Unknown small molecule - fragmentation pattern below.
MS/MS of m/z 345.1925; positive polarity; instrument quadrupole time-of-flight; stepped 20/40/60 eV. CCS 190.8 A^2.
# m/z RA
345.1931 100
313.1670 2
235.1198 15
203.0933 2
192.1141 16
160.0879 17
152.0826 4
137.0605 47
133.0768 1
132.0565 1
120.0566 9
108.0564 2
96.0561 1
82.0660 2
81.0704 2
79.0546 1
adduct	[M+H]+
fragments	235.1198 C11H15N4O2+; 192.1141 C10H14N3O+; 160.0879 C9H10N3+; 137.0605 C8H9O2+; 120.0566 C6H6N3+
formula	C18H24N4O3
smiles	CCc1oc(C(=O)NCC2CC(OC)CN2c2ccncn2)cc1C
